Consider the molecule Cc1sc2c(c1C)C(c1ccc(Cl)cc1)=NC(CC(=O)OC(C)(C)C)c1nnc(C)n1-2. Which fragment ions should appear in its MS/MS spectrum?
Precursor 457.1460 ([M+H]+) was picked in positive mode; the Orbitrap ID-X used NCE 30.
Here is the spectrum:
84.0556=9 | 218.0752=2 | 220.0907=4 | 246.0698=5 | 274.0459=41 | 289.0573=2 | 314.0517=2 | 340.0676=10 | 341.0629=17 | 342.0705=17 | 355.0764=3 | 357.0941=9 | 383.0737=56 | 401.0840=100 | 457.1477=4
